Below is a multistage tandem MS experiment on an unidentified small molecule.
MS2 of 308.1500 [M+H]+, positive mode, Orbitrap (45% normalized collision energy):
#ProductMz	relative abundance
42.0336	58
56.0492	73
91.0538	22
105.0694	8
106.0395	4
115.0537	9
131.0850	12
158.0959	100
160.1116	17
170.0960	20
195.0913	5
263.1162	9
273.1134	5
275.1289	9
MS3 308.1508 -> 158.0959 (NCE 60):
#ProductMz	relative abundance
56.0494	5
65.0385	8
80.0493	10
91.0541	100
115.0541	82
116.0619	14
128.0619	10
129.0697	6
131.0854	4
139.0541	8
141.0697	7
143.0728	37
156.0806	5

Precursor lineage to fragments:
C17H18N5O+ -(C6H6N4O)-> C11H12N+
What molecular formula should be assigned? C17H17N5O. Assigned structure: c1ccc(C2(c3nc(-c4ccncn4)no3)CCNCC2)cc1.
